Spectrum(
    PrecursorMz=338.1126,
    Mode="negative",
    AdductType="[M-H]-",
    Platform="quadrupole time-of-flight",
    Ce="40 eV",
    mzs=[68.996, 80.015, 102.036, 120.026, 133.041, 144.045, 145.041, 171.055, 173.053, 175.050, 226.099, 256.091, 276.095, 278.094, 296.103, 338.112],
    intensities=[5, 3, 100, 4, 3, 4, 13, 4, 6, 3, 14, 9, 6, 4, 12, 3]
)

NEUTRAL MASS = 339.1195
PRECURSOR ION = C16H15F3N3O2-
FRAGMENTS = 296.103 C14H13F3N3O-, 276.095 C14H12F2N3O-, 226.099 C13H12N3O-, 173.053 C7H7F2N2O-, 145.041 C8H5N2O-, 144.045 C9H6NO-, 102.036 C4H5FNO-, 68.996 CF3-
NEUTRAL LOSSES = C2H2O (ketene) to 296.103
FORMULA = C16H16F3N3O2
RDBE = 9
GROUPS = amide; nitrile; benzene ring; piperidine; trifluoromethyl
SMILES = CC(=O)N1CC(NC(=O)c2cccc(C#N)c2)CCC1C(F)(F)F
